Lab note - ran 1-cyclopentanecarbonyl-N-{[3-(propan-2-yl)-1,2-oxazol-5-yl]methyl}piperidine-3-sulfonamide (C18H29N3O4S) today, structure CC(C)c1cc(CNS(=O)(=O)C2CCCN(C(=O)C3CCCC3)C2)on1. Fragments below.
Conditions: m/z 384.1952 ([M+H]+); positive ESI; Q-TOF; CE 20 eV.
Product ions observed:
288.1379 100 C12H22N3O3S+
384.1956 51 C18H30N3O4S+
244.1008 19 C11H18NO3S+
180.1392 10 C11H18NO+
141.1031 8 C7H13N2O+
84.0813 5 C5H10N+
97.0651 2 C6H9O+
